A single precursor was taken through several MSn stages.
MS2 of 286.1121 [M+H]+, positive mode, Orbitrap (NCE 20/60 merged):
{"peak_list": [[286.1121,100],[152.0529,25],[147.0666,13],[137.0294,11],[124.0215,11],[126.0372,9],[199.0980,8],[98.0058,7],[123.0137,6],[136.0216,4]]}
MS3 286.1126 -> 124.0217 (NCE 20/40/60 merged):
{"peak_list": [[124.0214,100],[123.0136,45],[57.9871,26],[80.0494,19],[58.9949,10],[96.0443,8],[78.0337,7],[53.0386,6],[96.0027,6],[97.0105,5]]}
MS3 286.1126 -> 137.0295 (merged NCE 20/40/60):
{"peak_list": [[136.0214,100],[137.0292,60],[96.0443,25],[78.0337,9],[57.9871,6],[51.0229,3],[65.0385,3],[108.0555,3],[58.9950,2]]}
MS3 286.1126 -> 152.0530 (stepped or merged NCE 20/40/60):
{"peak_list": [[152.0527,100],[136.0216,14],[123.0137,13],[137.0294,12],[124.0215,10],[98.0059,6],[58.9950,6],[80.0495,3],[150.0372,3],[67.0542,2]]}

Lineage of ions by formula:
C14H16N5S+ -(C8H10N4)-> C6H6NS+
C14H16N5S+ -(C7H9N4)-> C7H7NS+
C14H16N5S+ -(C6H6N4)-> C8H10NS+
Identify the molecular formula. C14H15N5S
What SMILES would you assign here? c1csc(C2CCN(c3ncnc4[nH]ccc34)CC2)n1
